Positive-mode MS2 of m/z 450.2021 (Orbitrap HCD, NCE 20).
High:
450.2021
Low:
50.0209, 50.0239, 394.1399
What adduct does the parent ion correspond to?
[M+H]+
Candidate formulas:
C25H27N3O5 (-0.6 ppm), C18H27N9O3S (-2.1 ppm), C17H34ClF2N3O4S (+4.8 ppm), C15H34ClFN5O5P (-4.9 ppm); 83 CHNOPSFCl formulas within 5 ppm
Which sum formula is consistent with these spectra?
C25H27N3O5
What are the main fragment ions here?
394.1399 C21H20N3O5+
Structural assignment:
CCCCn1c(-c2cc(OC)c(OC)c(OC)c2)nc2c(c(=O)c3ccccc3n2C)c1=O
